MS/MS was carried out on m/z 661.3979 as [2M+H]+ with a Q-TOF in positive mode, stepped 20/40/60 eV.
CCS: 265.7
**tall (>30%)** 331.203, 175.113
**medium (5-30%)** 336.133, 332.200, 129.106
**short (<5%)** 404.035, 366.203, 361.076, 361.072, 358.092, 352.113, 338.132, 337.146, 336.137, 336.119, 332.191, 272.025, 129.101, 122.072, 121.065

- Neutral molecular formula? C19H26N2O3
- What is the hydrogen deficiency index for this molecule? 8
- Name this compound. 1-{4-[1-(4-methoxyphenyl)cyclopentanecarbonyl]piperazin-1-yl}ethan-1-one
- SMILES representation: COc1ccc(C2(C(=O)N3CCN(C(C)=O)CC3)CCCC2)cc1
